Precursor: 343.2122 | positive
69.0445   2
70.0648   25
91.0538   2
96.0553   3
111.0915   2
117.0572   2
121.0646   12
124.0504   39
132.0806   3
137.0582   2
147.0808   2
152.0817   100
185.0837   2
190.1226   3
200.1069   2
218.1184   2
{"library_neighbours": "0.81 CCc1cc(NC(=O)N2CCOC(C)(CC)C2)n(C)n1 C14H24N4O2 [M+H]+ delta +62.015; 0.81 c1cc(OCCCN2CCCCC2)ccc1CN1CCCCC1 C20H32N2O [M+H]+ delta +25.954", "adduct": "[M+H]+", "candidate_formulas": "C19H34OS2 (-0.5 ppm), C19H26N4O2 (-1.9 ppm), C18H30O6 (+2.0 ppm); 18 CHNOPSFCl formulas within 5 ppm", "formula": "C19H26N4O2", "fragments": "152.0817 C7H10N3O+; 124.0504 C5H6N3O+; 70.0648 C4H8N+", "diagnostic_ions": "70.0648 = pyrrolinium (proline/pyrrolidine immonium)", "smiles": "CCc1cc(NC(=O)N2CCCC2Cc2cccc(OC)c2)n(C)n1", "instrument": "Orbitrap ID-X", "collision_energy": "NCE 60"}
